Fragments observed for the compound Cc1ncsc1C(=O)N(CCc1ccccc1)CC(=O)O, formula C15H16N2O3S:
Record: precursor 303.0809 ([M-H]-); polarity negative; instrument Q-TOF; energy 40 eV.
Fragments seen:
70.995 46
91.054 13 C7H7-
98.006 100 C4H4NS-
112.021 3
155.029 3 C6H7N2OS-
158.062 2 C10H8NO-
160.077 4 C10H10NO-
167.030 4 C7H7N2OS-
